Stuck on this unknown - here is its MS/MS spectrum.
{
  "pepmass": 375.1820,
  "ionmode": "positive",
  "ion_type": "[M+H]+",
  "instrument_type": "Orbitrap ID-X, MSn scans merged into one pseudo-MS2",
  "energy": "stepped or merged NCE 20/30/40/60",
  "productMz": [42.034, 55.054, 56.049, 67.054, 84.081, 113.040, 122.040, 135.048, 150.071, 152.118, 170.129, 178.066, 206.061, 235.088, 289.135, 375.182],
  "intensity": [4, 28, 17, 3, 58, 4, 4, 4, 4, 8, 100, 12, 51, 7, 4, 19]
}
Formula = C19H23FN4O3
Groups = amide; lactam; urea; benzene ring; piperidine; aryl fluoride
Smiles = O=C(C1CCN(c2ccc(F)cc2)C1=O)N1CCC(N2CCNC2=O)CC1
